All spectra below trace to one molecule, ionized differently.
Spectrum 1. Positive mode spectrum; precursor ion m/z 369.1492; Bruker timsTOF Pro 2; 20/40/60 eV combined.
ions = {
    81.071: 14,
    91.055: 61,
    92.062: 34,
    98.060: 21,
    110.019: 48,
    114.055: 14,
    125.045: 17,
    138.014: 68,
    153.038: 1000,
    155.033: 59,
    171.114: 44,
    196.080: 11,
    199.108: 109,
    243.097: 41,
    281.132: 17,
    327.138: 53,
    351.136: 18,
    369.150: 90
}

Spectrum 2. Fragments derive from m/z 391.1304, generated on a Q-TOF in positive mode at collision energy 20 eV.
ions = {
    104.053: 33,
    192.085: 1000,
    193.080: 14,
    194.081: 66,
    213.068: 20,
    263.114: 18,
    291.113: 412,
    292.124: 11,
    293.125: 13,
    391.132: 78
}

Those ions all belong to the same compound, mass 368.1419 from 369.1492 as [M+H]+; 368.1412 from 391.1304 as [M+Na]+.
Which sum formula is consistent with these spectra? C17H24N2O5S. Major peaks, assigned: from the [M+H]+ precursor, 327.138 C15H23N2O4S+; 199.108 C9H15N2O3+; 155.033 C7H7O4+; 153.038 C8H9OS+; 138.014 C7H6OS+. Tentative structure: CCc1sc(C(=O)N2CCOC(CN(CC(=O)O)C(C)=O)C2)cc1C.
